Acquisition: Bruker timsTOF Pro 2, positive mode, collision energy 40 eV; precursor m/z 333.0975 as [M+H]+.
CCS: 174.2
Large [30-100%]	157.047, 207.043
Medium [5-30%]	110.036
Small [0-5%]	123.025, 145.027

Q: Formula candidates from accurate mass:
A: C9H22FN4O2PS2 (-1.1 ppm), C10H13F5N4O3 (-1.7 ppm), C13H12F4N4O2 (+1.8 ppm), C16H9FN8 (-9.6 ppm); 86 CHNOPSFCl formulas within 10 ppm
Q: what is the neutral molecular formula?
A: C13H12F4N4O2
Q: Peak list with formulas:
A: 207.043 C9H7F4O+
Q: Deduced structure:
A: COc1ccc(C(NC(=O)Nc2cc[nH]n2)C(F)(F)F)cc1F
